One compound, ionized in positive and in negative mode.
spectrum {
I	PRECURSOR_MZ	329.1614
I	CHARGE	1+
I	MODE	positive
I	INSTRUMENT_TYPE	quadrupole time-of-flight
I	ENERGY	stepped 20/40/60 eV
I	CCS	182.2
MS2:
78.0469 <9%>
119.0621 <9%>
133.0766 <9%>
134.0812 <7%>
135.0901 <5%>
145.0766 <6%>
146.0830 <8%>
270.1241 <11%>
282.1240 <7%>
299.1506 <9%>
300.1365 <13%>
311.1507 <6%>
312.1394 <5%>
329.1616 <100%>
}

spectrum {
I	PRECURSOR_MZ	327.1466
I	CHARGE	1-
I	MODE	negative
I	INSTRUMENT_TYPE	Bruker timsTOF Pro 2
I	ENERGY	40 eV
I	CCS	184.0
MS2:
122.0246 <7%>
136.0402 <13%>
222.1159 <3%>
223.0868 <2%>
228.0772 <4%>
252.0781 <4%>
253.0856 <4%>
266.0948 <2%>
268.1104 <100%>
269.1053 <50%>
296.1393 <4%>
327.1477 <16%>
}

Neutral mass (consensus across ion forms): 328.1541 from 329.1614 as [M+H]+, 328.1539 from 327.1466 as [M-H]-
{"formula": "C17H20N4O3", "fragments": "from the [M+H]+ precursor, 300.1365 C16H18N3O3+; 299.1506 C16H19N4O2+; 270.1241 C15H16N3O2+; 119.0621 C7H7N2+; 78.0469 C6H6+", "smiles": "O=[N+]([O-])c1ccc(CN2CCc3nc[nH]c3C23CCOCC3)cc1"}
